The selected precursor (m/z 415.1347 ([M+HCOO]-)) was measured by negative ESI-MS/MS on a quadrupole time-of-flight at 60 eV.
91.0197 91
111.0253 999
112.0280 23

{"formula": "C17H23FN2O4S", "fragments": "111.0253 C6H4FO-", "rdbe": "7", "smiles": "CS(=O)(=O)CC1(CNC(=O)N2CCC(Oc3cccc(F)c3)C2)CC1"}
